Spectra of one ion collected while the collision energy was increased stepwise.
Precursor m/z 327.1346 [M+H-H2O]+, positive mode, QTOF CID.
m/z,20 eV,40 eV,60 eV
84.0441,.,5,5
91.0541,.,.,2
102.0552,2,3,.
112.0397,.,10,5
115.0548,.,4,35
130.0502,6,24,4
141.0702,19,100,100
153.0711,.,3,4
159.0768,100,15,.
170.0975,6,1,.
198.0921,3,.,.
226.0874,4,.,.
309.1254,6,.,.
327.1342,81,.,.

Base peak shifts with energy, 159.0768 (C6H11N2O3+) first, then 141.0702 (C11H9+) at the top of the ramp.
Q: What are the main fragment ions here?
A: 159.0768 C6H11N2O3+, 141.0702 C11H9+, 130.0502 C5H8NO3+
Q: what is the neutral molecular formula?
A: C18H20N2O5
Q: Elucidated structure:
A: CC(O)(CNC(=O)CNC(=O)Cc1cccc2ccccc12)C(=O)O
